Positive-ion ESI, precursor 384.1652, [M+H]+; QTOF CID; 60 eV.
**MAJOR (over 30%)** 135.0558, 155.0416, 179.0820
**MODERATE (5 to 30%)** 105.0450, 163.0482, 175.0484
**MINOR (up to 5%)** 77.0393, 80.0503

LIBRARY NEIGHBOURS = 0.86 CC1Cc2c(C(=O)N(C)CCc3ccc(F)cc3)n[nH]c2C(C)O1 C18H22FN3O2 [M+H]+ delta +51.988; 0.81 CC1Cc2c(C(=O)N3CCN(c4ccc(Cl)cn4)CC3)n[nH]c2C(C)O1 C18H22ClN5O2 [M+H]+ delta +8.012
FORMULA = C17H20F3N5O2
SMILES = CC1Cc2c(C(=O)N(C)CCc3nccc(C(F)(F)F)n3)n[nH]c2C(C)O1
